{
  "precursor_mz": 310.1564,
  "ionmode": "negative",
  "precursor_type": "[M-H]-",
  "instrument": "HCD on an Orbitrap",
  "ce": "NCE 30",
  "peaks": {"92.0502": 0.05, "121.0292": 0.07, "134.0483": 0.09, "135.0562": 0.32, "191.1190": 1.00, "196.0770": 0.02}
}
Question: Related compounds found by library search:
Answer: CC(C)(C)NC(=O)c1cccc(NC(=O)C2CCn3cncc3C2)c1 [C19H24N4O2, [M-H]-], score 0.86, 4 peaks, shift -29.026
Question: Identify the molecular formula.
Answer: C18H21N3O2
Question: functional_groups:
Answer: amide; urea; benzene ring
Question: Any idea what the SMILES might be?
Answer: CC(C)(C)N(NC(=O)Nc1ccccc1)C(=O)c1ccccc1
Question: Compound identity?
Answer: 2-benzoyl-2-tert-butyl-N-phenylhydrazinecarboxamide
